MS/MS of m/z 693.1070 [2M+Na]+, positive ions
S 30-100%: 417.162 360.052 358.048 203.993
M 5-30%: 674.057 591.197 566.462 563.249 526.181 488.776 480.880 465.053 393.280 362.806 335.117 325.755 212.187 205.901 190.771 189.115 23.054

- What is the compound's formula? C13H18ClNO5S
- Proposed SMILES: CCN(C(C)CC(=O)O)S(=O)(=O)c1ccc(OC)c(Cl)c1
- Which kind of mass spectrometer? Bruker timsTOF Pro 2
- Energy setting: 60 eV
- CCS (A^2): 247.7
